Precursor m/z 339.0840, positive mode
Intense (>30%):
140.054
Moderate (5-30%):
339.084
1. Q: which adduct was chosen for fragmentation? [M+H]+
2. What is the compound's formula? C15H18N2O3S2
3. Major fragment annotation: 140.054 C7H10NS+
4. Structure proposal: c1ccc2c(c1S(=O)(=O)NC(C)c1nc(CC)cs1)OCC2
5. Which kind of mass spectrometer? Bruker timsTOF Pro 2
6. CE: 20 eV
7. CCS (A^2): 175.2
